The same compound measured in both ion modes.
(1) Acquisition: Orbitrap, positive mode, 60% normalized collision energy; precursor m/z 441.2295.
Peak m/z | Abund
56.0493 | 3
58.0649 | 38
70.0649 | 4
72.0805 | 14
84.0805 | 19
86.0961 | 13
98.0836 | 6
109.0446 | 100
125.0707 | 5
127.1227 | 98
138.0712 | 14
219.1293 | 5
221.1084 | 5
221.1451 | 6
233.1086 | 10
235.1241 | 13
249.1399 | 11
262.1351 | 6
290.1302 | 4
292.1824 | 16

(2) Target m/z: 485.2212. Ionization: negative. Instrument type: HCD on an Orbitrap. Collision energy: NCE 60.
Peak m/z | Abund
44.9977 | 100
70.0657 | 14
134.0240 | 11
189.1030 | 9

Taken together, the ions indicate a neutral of 440.2222 from 441.2295 as [M+H]+, 440.2230 from 485.2212 as [M+HCOO]-.
{"formula": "C24H29FN4O3", "fragments": "from the [M+HCOO]- precursor, 189.1030 C11H13N2O-; 70.0657 C4H8N-", "name": "4-{1-[(4-FLUOROPHENYL)METHYL]-2-OXOPYRROLIDIN-3-YL}-N-(4-METHOXYPHENYL)-1,4-DIAZEPANE-1-CARBOXAMIDE", "smiles": "COc1ccc(NC(=O)N2CCCN(C3CCN(Cc4ccc(F)cc4)C3=O)CC2)cc1"}
